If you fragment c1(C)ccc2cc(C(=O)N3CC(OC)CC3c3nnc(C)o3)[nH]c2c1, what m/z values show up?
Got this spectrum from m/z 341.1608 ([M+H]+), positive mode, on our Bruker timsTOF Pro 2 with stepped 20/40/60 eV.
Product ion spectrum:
strong (>30%): 158.061
medium (5-30%): 103.055 130.066 257.129
weak (<5%): 341.162
Collision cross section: 183.0
